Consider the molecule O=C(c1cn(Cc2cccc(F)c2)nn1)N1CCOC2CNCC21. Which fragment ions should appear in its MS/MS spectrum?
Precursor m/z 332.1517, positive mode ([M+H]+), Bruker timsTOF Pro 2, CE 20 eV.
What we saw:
m/z (Th)	norm. int.	Ion
332.1521	100	C16H19FN5O2+
178.0668	43
176.0515	27
109.0456	17	C7H6F+
129.1028	14	C6H13N2O+
179.0773	13
195.1007	10
151.0876	10
167.1057	9
151.0747	7
304.1454	6
127.0871	5	C6H11N2O+
276.1511	5
98.0608	4	C5H8NO+
166.0742	4
176.0875	3
CCS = 184.9
